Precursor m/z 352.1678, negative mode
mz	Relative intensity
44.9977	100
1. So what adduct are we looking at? [M+HCOO]-
2. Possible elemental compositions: C16H22FN3O2 (0.0 ppm), C9H22FN9S (-2.3 ppm), C11H23ClFN7 (+2.8 ppm), C19H21N3O (+3.7 ppm), C11H22F5N3O (+4.2 ppm); 9 CHNOPSFCl formulas within 5 ppm
3. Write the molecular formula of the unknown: C16H22FN3O2
4. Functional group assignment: tertiary amine, urea, benzene ring, morpholine, aryl fluoride
5. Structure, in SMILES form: CN1CCOC(CNC(=O)NC2CC2c2cccc(F)c2)C1
6. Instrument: Orbitrap ID-X
7. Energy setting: NCE 60
